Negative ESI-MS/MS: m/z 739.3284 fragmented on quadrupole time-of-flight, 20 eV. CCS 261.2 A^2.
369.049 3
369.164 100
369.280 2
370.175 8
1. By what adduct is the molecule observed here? [2M-H]-
2. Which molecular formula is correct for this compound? C21H23FN2O3
